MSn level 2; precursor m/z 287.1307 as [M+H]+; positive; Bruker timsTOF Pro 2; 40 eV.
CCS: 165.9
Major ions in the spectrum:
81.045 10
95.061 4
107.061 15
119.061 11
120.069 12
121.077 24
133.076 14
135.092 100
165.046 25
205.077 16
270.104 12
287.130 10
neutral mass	286.1230
formula	C15H15FN4O
groups	benzene ring, imidazole, aryl fluoride
smiles	Fc1ccc2oc(NCC3CCc4nccn4C3)nc2c1
name	5-fluoro-N-({5H,6H,7H,8H-imidazo[1,2-a]pyridin-6-yl}methyl)-1,3-benzoxazol-2-amine
